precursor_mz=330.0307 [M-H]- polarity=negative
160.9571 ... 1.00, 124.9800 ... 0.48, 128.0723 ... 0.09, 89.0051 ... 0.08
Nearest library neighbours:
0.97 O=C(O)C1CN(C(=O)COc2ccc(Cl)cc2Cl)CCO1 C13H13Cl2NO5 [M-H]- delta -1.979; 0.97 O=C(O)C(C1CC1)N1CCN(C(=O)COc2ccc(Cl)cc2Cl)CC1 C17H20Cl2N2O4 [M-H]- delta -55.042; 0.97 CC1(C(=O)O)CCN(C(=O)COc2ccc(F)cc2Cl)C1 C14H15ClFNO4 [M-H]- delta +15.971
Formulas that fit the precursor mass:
C14H15Cl2NO4 (+0.5 ppm), C11H16Cl2FNO5 (-3.0 ppm), C13H6FN5O5 (+8.1 ppm); 89 CHNOPSFCl formulas within 10 ppm
Identify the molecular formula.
C14H15Cl2NO4
Write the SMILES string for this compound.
O=C(O)C1CCN(C(=O)COc2cc(Cl)cc(Cl)c2)CC1
Instrument:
Bruker timsTOF Pro 2
Energy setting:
60 eV
CCS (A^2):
181.8
